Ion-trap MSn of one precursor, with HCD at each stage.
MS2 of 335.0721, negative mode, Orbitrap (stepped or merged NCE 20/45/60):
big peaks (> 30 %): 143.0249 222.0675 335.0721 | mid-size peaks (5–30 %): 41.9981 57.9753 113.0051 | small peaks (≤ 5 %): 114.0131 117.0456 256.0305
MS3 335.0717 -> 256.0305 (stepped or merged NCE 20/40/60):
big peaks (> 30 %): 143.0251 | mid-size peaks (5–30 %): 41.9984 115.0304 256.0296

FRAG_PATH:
C16H11N6OS- -(C5H5N)-> C11H6N5OS-
Question: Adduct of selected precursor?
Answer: [M-H]-
Question: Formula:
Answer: C16H12N6OS
Question: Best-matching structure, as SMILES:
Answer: Cc1nnc2sc(-c3cccc(NC(=O)c4cccnc4)c3)nn12
